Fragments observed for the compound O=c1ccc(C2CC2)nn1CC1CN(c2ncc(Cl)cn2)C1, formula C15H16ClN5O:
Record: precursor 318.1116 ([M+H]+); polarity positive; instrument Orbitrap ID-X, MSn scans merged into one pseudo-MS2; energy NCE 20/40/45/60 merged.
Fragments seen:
61.9791(4)
67.0541(5)
75.9948(3)
85.9791(18)
87.9947(3)
95.0490(7)
107.0477(7)
115.0056(14)
131.0006(18)
137.0708(4)
142.0166(68)
149.0708(3)
177.1024(12)
182.0480(83)
189.1022(41)
318.1116(100)
